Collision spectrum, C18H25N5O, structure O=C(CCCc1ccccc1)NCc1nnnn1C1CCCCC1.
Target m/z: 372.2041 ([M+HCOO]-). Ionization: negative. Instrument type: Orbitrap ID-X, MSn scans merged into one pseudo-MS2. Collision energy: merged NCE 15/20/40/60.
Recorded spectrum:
HIGH at m/z 42.0096 123.0928 244.1204 326.1982.
MID at m/z 40.0066 41.0144 44.9977 58.0297 162.0926.
LOW at m/z 121.0773.
